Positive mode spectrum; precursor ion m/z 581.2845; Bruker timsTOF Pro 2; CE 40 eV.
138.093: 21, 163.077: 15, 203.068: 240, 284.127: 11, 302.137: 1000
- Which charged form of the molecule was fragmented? [2M+Na]+
- Based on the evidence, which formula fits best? C15H21NO4
- In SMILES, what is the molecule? CCCN(CC(=O)O)C(=O)c1cc(C)c(OC)c(C)c1
